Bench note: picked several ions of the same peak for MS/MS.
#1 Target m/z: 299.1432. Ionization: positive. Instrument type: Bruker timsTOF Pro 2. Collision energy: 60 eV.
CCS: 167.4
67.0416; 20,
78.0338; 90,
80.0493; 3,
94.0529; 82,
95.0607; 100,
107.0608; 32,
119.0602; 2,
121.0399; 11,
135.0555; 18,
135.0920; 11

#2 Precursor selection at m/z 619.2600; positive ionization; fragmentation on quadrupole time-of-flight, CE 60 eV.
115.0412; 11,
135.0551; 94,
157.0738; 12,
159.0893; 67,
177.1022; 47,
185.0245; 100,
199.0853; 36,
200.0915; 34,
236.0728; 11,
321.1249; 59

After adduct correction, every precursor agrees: 298.1359 from 299.1432 as [M+H]+; 298.1354 from 619.2600 as [2M+Na]+.
Question: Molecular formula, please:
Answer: C14H22N2O3S
Question: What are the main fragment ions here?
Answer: from the [M+H]+ precursor, 135.0555 C7H7N2O+, 107.0608 C6H7N2+, 95.0607 C5H7N2+, 94.0529 C5H6N2+, 78.0338 C5H4N+
Question: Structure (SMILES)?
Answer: CC(C)CS(=O)(=O)CC(=O)n1ccccc1=NC(C)C
Question: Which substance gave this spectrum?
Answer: 2-(2-methylpropanesulfonyl)-1-{2-[(propan-2-yl)imino]-1,2-dihydropyridin-1-yl}ethan-1-one
